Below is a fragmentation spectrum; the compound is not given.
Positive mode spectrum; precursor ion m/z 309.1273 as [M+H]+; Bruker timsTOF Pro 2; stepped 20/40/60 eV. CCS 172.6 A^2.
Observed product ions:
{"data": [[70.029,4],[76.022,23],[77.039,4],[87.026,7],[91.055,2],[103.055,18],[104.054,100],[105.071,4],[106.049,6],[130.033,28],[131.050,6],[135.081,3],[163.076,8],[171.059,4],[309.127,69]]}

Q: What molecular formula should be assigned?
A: C15H20N2O3S
Q: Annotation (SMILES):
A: COc1cccc2c1OCC(NC(=O)N1CCSCC1)C2
